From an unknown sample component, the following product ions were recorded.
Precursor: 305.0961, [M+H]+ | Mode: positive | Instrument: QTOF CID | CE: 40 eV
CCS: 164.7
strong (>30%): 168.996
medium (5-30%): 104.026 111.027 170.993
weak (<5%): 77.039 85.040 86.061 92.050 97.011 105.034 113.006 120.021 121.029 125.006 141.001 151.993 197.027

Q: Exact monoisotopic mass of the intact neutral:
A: 304.0882
Q: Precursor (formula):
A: C15H17N2O3S+
Q: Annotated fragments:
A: 197.027 C9H9O3S+, 168.996 C7H5O3S+, 111.027 C6H7S+, 104.026 C7H4O+, 97.011 C5H5S+
Q: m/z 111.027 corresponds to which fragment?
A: C6H7S+
Q: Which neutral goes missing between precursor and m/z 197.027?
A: C6H8N2
Q: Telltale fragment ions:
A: 105.034 = benzoyl
Q: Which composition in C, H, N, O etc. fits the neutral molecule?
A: C15H16N2O3S
Q: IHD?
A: 9
Q: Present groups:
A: amide, benzene ring, pyridine
Q: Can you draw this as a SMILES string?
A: O=C(Nc1cccc(C)n1)c1ccccc1S(=O)(=O)CC
